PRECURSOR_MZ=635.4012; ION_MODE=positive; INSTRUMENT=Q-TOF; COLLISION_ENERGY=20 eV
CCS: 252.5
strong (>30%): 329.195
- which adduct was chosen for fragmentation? [2M+Na]+
- Neutral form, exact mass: 306.2056
- Elemental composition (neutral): C16H26N4O2
- Give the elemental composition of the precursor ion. C32H52N8NaO4+
- For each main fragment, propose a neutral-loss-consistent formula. 329.195 C16H26N4NaO2+
